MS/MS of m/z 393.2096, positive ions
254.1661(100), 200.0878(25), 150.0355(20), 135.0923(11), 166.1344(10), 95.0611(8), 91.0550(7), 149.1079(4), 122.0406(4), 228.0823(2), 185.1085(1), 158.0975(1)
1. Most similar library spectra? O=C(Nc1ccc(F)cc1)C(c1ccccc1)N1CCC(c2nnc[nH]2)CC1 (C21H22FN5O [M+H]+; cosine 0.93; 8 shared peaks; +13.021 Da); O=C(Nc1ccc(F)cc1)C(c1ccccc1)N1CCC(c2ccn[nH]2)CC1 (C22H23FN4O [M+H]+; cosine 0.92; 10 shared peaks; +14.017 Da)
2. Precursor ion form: [M+H]+
3. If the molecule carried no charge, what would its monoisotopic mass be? 392.2012
4. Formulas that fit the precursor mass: C11H29FN6O8 (-2.0 ppm), C19H33FO5S (-2.4 ppm), C23H25FN4O (+2.8 ppm), C13H31F2N4O5P (+5.9 ppm), C10H30ClFN10OS (+6.6 ppm); 73 CHNOPSFCl formulas within 10 ppm
5. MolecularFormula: C23H25FN4O
6. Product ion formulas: 200.0878 C13H11FN+; 166.1344 C9H16N3+; 150.0355 C8H5FNO+; 122.0406 C7H5FN+
7. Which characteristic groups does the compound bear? amide, tertiary amine, benzene ring, pyrrolidine, pyrazole, aryl fluoride
8. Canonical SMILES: Cn1cc(CC2CCN(C(C(=O)Nc3ccc(F)cc3)c3ccccc3)C2)cn1
9. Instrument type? Bruker timsTOF Pro 2
10. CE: 40 eV
11. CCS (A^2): 194.2
